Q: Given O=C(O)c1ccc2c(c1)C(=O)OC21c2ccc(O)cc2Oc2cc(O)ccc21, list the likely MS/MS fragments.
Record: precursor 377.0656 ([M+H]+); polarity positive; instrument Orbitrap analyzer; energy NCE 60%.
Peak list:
>30%: [287.071 [C19H11O3+]	331.061 [C20H11O5+]	333.076 [C20H13O5+]	377.066 [C21H13O7+]]
5-30%: [203.086	215.086	231.081	259.076 [C18H11O2+]	271.076 [C19H11O2+]	286.063 [C19H10O3+]	289.087 [C19H13O3+]	315.066 [C20H11O4+]]
